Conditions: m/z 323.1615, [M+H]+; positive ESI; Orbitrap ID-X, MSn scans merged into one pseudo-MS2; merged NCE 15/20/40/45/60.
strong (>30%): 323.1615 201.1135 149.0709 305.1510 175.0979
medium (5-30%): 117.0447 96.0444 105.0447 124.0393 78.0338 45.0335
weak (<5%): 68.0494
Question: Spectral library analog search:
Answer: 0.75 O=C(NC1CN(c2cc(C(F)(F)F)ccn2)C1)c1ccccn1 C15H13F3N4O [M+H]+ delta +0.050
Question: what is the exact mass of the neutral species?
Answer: 322.1542
Question: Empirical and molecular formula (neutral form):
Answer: C17H18N6O
Question: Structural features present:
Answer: amide, pyridine, pyrimidine
Question: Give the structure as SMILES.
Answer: Cc1nc(NCCNC(=O)c2ccccn2)cc(-n2cccc2)n1
